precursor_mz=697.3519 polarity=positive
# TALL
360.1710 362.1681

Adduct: [2M+Na]+
Formula: C19H28ClNO2
Instrument: Bruker timsTOF Pro 2
Collision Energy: 60 eV
Ccs: 262.3
